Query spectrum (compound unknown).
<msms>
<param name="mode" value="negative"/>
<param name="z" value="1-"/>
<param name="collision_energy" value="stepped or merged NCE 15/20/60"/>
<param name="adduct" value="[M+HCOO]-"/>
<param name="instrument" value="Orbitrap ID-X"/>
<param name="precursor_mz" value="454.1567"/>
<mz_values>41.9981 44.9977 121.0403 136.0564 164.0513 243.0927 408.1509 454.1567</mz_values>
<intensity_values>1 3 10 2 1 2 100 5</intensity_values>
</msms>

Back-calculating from [M+HCOO]-, 454.1567 - 44.9982 yields a neutral mass of 409.1585 Da.
Of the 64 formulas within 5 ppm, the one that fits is C23H21F2N3O2 (-4.1 ppm, RDBE 14).
How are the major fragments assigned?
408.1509 C23H20F2N3O2-, loss of formic acid from the adduct (CH2O2)
121.0403 C6H5N2O-, loss of C18H17F2NO3
Candidate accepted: Cc1cc(CNC(=O)c2cncc(C(=O)NCc3ccc(F)c(C)c3)c2)ccc1F, C23H21F2N3O2.
